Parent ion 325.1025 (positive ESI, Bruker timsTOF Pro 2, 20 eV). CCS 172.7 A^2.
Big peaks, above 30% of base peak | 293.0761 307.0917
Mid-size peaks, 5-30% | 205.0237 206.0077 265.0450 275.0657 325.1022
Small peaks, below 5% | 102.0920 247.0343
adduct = [M+H]+
formula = C15H17FN2O3S
smiles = COCCC(CO)NC(=O)c1csc(-c2ccccc2F)n1
name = 2-(2-fluorophenyl)-N-(1-hydroxy-4-methoxybutan-2-yl)-1,3-thiazole-4-carboxamide
